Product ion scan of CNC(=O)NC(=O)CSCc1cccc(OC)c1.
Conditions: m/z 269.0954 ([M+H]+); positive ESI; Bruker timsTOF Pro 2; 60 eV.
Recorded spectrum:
{"peak_list": [[91.0550, 100, "C7H7+"], [121.0654, 47, "C8H9O+"], [78.0472, 43, "C6H6+"], [77.0394, 30, "C6H5+"], [106.0421, 15, "C7H6O+"]]}
CCS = 151.0
